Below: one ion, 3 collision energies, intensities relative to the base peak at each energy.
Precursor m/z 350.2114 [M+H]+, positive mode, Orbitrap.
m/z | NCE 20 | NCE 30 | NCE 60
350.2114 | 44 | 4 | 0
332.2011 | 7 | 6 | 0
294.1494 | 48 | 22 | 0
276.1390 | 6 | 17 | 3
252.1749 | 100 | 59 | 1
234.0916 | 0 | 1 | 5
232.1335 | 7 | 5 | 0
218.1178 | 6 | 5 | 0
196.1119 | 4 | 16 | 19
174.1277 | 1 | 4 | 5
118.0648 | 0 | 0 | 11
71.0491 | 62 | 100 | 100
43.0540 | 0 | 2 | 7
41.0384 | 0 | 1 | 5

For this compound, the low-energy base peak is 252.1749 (C18H22N+) and the high-energy base peak is 71.0491 (C4H7O+).
1. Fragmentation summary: 294.1494 C19H20NO2+; 276.1390 C19H18NO+; 252.1749 C18H22N+; 196.1119 C14H14N+; 118.0648 C8H8N+; 71.0491 C4H7O+
2. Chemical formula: C23H27NO2
3. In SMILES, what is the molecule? CC1(c2ccccc2)CC(C)(C)N(C(=O)C2CCCO2)c2ccccc21
4. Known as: 2,2,4-trimethyl-4-phenyl-1-(tetrahydro-2-furanylcarbonyl)-1,2,3,4-tetrahydroquinoline
